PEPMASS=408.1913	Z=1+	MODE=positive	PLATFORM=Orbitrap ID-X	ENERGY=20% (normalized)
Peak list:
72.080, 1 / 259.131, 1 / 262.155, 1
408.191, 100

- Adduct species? [M+H]+
- Elemental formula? C23H25N3O4
- What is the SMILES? CCN1CCN(c2ccc(C(=O)OC)cc2NC(=O)c2cc3ccccc3o2)CC1
